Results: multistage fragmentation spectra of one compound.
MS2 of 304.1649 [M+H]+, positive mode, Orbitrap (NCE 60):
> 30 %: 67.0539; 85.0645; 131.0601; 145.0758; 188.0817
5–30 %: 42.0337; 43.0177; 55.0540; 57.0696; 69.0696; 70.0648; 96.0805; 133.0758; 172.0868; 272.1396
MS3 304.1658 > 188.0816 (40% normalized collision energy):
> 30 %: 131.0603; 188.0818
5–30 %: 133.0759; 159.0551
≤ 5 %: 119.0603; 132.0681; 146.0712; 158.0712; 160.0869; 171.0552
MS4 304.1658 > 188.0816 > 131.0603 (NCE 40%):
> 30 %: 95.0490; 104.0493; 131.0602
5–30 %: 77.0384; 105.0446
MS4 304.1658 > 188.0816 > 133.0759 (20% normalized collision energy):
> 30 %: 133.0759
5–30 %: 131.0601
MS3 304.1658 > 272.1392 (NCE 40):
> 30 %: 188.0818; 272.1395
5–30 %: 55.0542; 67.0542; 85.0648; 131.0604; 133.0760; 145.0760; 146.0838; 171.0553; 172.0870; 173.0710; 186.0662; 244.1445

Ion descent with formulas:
C16H22N3O3+ -(C6H12O2)-> C10H10N3O+ -(C2H3NO)-> C8H7N2+
C16H22N3O3+ -(C6H12O2)-> C10H10N3O+ -(C2HNO)-> C8H9N2+
C16H22N3O3+ -(CH4O)-> C15H18N3O2+
FORMULA: C16H21N3O3
SMILES: N(CC1CCCO1)C(=O)Cn1c(COC)nc2ccccc21
